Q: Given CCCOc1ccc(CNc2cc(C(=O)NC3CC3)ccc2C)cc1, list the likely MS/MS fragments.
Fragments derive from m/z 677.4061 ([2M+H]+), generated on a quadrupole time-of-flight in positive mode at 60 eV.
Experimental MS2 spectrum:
> 30 %: 107.050 / 149.097 / 282.150
5–30 %: 147.081 / 148.077 / 203.119
≤ 5 %: 120.081 / 254.154
